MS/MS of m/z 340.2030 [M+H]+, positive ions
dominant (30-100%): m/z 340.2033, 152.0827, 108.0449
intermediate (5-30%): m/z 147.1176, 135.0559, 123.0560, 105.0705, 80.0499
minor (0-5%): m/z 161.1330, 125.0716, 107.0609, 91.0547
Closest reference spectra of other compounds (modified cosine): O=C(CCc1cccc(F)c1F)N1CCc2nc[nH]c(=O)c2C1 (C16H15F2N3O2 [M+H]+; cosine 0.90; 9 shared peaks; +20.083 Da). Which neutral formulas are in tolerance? C20H25N3O2 (+3.1 ppm), C15H31FNO4P (-5.2 ppm), C17H26F5N (-8.3 ppm), C25H25N (-8.8 ppm), C14H30ClN3O4 (+9.6 ppm); 27 CHNOPSFCl formulas within 10 ppm. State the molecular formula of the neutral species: C20H25N3O2. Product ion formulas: 152.0827 C7H10N3O+, 147.1176 C11H15+, 135.0559 C7H7N2O+, 123.0560 C6H7N2O+, 108.0449 C6H6NO+, 105.0705 C8H9+, 91.0547 C7H7+, 80.0499 C5H6N+. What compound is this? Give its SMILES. CC(C)Cc1ccc(CCC(=O)N2CCc3nc[nH]c(=O)c3C2)cc1. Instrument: Bruker timsTOF Pro 2. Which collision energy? 20/40/60 eV combined. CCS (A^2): 178.8.
